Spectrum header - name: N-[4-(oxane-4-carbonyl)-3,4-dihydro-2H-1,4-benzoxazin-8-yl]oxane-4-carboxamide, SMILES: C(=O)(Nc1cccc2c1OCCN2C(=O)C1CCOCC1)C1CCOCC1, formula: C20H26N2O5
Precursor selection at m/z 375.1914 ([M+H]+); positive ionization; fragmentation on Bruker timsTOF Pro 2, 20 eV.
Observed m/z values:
strong (>30%): 263.1393 [C14H19N2O3+] 375.1920 [C20H27N2O5+]
medium (5-30%): 85.0649 [C5H9O+] 151.0869 [C8H11N2O+]
weak (<5%): 113.0601 [C6H9O2+]
Ion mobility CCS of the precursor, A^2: 198.5
